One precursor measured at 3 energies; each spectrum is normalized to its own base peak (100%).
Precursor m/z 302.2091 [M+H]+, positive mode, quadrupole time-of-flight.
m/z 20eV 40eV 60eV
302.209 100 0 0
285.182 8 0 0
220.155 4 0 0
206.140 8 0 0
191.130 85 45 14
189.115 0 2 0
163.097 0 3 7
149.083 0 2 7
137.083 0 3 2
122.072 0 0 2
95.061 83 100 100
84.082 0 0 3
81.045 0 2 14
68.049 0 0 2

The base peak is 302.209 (C15H24N7+) when the collision energy is low and 95.061 (C5H7N2+) when it is high.
Q: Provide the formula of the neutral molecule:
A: C15H23N7
Q: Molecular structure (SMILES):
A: CNc1cc(N2CCCC2CNCc2cnn(C)c2)ncn1
